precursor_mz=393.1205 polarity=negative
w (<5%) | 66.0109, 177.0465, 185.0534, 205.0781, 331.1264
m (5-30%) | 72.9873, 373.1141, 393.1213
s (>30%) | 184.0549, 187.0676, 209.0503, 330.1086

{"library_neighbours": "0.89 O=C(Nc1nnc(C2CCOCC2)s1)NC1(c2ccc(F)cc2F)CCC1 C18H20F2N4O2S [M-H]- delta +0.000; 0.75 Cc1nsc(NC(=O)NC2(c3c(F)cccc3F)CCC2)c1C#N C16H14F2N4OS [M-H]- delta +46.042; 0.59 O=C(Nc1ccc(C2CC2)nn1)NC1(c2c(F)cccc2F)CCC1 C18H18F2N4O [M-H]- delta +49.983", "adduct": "[M-H]-", "neutral_mass": "394.1275", "candidate_formulas": "C18H20F2N4O2S (+0.7 ppm), C18H23FN4OS2 (-5.0 ppm), C15H30ClF2O3PS (-8.1 ppm); 161 CHNOPSFCl formulas within 10 ppm", "formula": "C18H20F2N4O2S", "precursor_ion": "C18H19F2N4O2S-", "fragments": "373.1141 C18H18FN4O2S-; 330.1086 C17H17FN3OS-; 209.0503 C8H9N4OS-; 205.0781 C11H10FN2O-; 187.0676 C11H8FN2-; 184.0549 C7H10N3OS-", "groups": "urea, benzene ring, aryl fluoride", "smiles": "C1CC(c2nnc(NC(=O)NC3(c4c(F)cccc4F)CCC3)s2)CCO1", "instrument": "Bruker timsTOF Pro 2", "collision_energy": "20/40/60 eV combined", "ccs": "197.9"}
